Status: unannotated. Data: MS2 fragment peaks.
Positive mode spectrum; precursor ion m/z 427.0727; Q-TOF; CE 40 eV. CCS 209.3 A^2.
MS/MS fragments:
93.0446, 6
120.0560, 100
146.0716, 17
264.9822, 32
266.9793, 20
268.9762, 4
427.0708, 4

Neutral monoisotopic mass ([M+H]+): 427.0727 - 1.0073 = 426.0654 Da
Candidates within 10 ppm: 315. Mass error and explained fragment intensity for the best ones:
C15H13F3N8S2 -0.6 ppm, 100%
C14H16Cl2N10S -0.7 ppm, 100%
C21H16Cl2N4O2 +0.9 ppm, 100%
C15H14N4O11 -1.1 ppm, 100%
C21H16Cl2N4O2 and C15H14N4O11 tie on the fragments. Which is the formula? C21H16Cl2N4O2 (+0.9 ppm, RDBE 15).
Identify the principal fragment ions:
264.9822 C13H7Cl2O2+, loss of C8H10N4
146.0716 C8H8N3+, loss of C13H9Cl2NO2
120.0560 C6H6N3+, loss of C15H11Cl2NO2
Fragment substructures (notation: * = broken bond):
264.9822 *C(=O)c1ccc(Oc2cccc(Cl)c2Cl)cc1
146.0716 *C(C)c1nnc2ccccn12
120.0560 *c1nnc2ccccn12
The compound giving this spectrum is 4-(2,3-dichlorophenoxy)-N-(1-{[1,2,4]triazolo[4,3-a]pyridin-3-yl}ethyl)benzamide, C21H16Cl2N4O2, SMILES CC(NC(=O)c1ccc(Oc2cccc(Cl)c2Cl)cc1)c1nnc2ccccn12.
